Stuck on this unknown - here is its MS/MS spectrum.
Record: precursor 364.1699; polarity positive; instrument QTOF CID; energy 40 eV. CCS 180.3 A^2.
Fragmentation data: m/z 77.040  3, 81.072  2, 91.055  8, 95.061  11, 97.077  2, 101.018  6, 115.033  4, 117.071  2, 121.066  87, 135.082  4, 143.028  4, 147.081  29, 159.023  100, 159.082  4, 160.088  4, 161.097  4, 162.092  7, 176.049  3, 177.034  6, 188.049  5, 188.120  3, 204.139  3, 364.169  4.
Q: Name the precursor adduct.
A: [M+H]+
Q: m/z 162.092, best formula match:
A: C10H12NO+
Q: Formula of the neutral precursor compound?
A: C18H25N3O3S
Q: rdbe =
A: 8
Q: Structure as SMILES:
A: COc1ccc(C2CCCCCN2S(=O)(=O)c2cn(C)c(C)n2)cc1
